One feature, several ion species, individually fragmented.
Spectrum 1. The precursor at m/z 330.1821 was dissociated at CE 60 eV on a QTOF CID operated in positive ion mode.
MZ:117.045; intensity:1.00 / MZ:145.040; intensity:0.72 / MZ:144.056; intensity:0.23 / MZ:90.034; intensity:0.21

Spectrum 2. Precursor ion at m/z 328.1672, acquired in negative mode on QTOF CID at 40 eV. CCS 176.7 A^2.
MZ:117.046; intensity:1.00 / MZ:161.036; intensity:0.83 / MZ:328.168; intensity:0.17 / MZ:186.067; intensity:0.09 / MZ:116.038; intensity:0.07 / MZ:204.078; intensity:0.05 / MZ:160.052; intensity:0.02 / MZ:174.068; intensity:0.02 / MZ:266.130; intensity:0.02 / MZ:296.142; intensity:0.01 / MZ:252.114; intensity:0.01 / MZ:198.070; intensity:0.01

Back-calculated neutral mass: 329.1748 from 330.1821 as [M+H]+; 329.1745 from 328.1672 as [M-H]-.
FORMULA: C18H23N3O3
FRAGMENTS: from the [M+H]+ precursor, 145.040 C8H5N2O+; 144.056 C8H6N3+; 117.045 C7H5N2+
SMILES: COC1CCCC1C1COCCN1C(=O)c1cccc2[nH]cnc12
